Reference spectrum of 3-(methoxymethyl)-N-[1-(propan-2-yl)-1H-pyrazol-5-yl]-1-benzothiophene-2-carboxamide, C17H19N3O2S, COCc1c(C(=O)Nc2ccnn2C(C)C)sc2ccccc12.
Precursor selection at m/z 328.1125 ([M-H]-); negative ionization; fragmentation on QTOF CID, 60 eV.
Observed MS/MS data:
peak_mz, Relative
101.040, 100.0
133.012, 15.5
145.011, 29.0
146.020, 92.5
147.027, 54.8
157.011, 2.8
